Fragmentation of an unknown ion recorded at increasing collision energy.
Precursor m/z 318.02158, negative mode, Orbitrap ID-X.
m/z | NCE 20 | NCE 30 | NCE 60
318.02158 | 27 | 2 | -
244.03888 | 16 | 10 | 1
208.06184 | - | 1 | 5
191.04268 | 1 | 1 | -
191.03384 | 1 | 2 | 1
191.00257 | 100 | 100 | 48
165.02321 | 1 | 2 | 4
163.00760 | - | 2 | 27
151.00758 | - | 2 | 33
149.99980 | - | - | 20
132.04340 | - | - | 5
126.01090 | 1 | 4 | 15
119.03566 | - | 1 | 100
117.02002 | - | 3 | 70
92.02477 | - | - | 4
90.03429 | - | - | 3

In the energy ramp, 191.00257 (C7H3N4OS-) starts as the base peak and 119.03566 (C5H3N4-) ends as it.
adduct	[M-H]-
fragments	191.00257 C7H3N4OS-, 149.99980 C5H2N4S-, 126.01090 C6H5ClN-, 119.03566 C5H3N4-, 117.02002 C5HN4-
formula	C13H10ClN5OS
smiles	O=C(CSc1ncnc2nc[nH]c12)Nc1ccccc1Cl
